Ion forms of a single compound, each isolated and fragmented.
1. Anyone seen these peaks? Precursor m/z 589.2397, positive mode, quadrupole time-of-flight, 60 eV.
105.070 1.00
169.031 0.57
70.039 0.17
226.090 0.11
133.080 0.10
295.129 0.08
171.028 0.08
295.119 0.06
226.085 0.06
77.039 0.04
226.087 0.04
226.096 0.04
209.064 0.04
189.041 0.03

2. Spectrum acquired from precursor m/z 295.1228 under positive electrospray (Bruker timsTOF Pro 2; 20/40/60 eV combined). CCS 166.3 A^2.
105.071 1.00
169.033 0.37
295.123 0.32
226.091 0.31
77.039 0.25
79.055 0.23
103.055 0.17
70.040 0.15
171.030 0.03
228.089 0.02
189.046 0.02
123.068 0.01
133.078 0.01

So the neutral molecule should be 294.1162 from 589.2397 as [2M+H]+; 294.1155 from 295.1228 as [M+H]+.
Formula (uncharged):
C13H18N4O2S
Fragment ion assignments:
from the [2M+H]+ precursor, 169.031 C8H9O2S+; 105.070 C8H9+; 77.039 C6H5+; 70.039 C2H4N3+
Proposed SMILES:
c1(C)cc(C)ccc1S(=O)(=O)NC(C)Cn1cncn1
